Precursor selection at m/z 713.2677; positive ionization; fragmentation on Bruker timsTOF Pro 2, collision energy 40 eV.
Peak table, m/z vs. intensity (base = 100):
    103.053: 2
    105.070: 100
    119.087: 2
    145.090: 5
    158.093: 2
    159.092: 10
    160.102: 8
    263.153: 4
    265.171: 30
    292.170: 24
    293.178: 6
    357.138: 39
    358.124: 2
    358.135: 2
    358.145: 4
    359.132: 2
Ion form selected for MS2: [2M+H]+. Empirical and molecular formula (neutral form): C18H20N4O2S. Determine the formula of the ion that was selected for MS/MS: C36H41N8O4S2+. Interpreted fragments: 105.070 C8H9+. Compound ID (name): 1-(2,6-dimethylphenyl)-5-{[(4-methylphenyl)methanesulfonyl]methyl}-1H-1,2,3,4-tetrazole. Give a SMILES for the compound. Cc1ccc(CS(=O)(=O)Cc2nnnn2-c2c(C)cccc2C)cc1.
